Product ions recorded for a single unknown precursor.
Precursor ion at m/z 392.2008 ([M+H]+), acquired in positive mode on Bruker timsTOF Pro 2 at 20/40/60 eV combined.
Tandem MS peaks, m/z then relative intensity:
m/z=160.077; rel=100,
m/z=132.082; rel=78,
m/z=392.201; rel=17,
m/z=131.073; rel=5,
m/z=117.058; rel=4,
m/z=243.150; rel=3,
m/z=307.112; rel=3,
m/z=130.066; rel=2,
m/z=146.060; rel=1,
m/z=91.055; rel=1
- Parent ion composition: C20H30N3O3S+
- What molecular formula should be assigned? C20H29N3O3S
- Anyone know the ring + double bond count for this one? 8
- Functional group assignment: amide; aniline nitrogen; sulfonamide; benzene ring; piperidine
- Structural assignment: CN1CCc2ccc(C(=O)N3CCCC(S(=O)(=O)NC4CCCC4)C3)cc21
